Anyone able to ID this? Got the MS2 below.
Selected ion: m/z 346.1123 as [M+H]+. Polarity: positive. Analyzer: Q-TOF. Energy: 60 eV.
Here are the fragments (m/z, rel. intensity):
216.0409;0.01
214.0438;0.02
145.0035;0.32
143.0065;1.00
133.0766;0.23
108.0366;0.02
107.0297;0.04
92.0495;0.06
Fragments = 143.0065 C7H5ClF+, 133.0766 C8H9N2+, 107.0297 C7H4F+
Formula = C18H17ClFN3O
Rdbe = 11
Groups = amide, benzene ring, imidazole, aryl fluoride, aryl chloride
Smiles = Cc1nc2ccccc2n1CCNC(=O)Cc1c(F)cccc1Cl
